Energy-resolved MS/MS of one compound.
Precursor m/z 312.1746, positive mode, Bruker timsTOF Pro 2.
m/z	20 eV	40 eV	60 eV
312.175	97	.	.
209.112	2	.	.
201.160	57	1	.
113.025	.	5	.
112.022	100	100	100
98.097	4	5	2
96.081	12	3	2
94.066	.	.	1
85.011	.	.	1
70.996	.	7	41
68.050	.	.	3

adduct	[M+H]+
fragments	201.160 C10H21N2O2+; 112.022 C5H6NS+; 96.081 C6H10N+
formula	C15H25N3O2S
smiles	CCOCC(=O)NC1CCN(Cc2cnc(C)s2)CC1C
name	2-ethoxy-N-{3-methyl-1-[(2-methyl-1,3-thiazol-5-yl)methyl]piperidin-4-yl}acetamide
